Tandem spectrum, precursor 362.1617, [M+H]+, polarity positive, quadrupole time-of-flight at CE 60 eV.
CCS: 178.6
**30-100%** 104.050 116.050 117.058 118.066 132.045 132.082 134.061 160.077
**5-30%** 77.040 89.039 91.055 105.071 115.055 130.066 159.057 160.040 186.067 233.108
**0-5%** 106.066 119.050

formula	C20H19N5O2
smiles	O=C(NC1CC(=O)N(c2ccccc2)C1)c1ccccc1Cn1cncn1
name	N-(5-oxo-1-phenylpyrrolidin-3-yl)-2-[(1H-1,2,4-triazol-1-yl)methyl]benzamide
